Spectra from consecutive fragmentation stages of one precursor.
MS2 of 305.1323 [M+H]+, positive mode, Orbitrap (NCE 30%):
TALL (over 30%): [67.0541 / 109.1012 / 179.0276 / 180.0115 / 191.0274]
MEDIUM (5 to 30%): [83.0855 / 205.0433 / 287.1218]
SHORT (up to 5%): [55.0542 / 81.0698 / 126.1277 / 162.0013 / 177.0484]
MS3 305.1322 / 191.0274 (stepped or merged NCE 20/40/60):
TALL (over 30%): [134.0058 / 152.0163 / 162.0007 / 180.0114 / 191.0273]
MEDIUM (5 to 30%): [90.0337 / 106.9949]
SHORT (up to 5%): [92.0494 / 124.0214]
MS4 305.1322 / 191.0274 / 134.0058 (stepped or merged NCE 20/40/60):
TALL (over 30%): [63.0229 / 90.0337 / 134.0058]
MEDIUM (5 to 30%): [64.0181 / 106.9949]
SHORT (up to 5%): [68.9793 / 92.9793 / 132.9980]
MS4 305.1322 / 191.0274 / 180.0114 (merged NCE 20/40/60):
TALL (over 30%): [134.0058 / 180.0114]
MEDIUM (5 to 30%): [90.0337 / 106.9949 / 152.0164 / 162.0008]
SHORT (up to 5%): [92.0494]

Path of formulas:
C16H21N2O2S+, minus C7H14O gives C9H7N2OS+, minus C2H3NO gives C7H4NS+
1. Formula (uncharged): C16H20N2O2S
2. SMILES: C1CCCCC1C(O)CNC(=O)c1nc2ccccc2s1
